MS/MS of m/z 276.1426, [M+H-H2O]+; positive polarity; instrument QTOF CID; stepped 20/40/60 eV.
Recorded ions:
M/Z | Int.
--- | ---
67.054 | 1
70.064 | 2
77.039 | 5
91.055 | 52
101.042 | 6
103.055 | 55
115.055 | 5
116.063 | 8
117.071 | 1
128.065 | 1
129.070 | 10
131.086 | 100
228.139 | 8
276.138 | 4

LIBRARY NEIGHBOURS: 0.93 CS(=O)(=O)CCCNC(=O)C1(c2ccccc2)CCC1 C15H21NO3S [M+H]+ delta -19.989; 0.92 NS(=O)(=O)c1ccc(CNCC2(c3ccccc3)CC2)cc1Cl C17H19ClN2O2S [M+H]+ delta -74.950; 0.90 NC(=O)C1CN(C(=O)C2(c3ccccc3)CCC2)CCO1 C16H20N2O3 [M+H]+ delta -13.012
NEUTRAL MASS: 293.1449
FORMULA: C16H23NO2S
PRECURSOR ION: C16H22NOS+
FRAGMENTS: 131.086 C10H11+, 103.055 C8H7+, 91.055 C7H7+
DIAGNOSTIC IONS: 77.039 = phenyl
SMILES: CSCC(C)(O)CNC(=O)C1(c2ccccc2)CCC1
